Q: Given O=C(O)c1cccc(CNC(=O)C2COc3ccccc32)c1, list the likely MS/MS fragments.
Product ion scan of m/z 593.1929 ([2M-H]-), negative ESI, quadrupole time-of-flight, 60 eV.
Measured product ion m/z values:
strong (>30%): 119.050 [C8H7O-] 150.056 [C8H8NO2-] 296.092 [C17H14NO4-]
medium (5-30%): 147.045 [C9H7O2-] 162.055 [C9H8NO2-] 222.092 [C15H12NO-] 252.102 [C16H14NO2-]
